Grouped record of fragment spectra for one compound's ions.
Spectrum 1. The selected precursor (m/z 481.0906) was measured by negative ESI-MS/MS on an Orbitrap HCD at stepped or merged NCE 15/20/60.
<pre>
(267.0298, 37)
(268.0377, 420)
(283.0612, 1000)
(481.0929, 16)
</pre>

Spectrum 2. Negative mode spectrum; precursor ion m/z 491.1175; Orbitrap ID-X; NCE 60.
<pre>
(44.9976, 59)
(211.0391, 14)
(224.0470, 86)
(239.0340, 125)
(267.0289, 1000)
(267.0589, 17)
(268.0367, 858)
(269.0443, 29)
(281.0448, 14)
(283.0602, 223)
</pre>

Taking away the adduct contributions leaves 446.1212 from 481.0906 as [M+Cl]-; 446.1193 from 491.1175 as [M+HCOO]-.
FORMULA: C22H22O10
FRAGMENTS: from the [M+Cl]- precursor, 283.0612 C16H11O5-, 268.0377 C15H8O5-, 267.0298 C15H7O5-
CLASS: Flavonoids
NAME: Oroxylin 7-O-glucoside
SMILES: COc1c(OC2OC(CO)C(O)C(O)C2O)cc2oc(-c3ccccc3)cc(=O)c2c1O
